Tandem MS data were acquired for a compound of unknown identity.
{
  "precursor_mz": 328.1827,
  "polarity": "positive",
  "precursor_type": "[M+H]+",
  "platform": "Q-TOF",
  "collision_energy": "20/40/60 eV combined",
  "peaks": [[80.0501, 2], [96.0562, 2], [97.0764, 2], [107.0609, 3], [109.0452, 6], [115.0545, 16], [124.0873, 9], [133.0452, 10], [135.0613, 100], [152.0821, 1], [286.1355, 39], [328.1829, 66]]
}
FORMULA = C19H22FN3O
SMILES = CC(C)n1ncc(NC(=O)C2CCc3cc(F)ccc32)c1C1CC1
NAME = N-[5-cyclopropyl-1-(propan-2-yl)-1H-pyrazol-4-yl]-5-fluoro-2,3-dihydro-1H-indene-1-carboxamide
